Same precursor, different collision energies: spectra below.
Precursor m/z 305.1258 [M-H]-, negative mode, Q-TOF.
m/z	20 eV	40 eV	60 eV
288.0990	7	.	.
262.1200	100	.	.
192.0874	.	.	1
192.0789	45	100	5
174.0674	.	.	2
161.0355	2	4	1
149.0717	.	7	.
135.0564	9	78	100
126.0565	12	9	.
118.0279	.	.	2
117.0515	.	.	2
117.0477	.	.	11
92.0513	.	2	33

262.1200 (C13H16N3O3-) is most intense at low collision energy but is overtaken by 135.0564 (C7H7N2O-) at high collision energy.
Question: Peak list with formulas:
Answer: 262.1200 C13H16N3O3-; 192.0789 C9H10N3O2-; 135.0564 C7H7N2O-; 126.0565 C6H8NO2-; 117.0477 C7H5N2-; 92.0513 C6H6N-
Question: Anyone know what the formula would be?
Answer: C14H18N4O4
Question: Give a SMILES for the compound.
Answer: CCCC(=O)NCC(=O)Nc1cccc(C(=O)NC(N)=O)c1
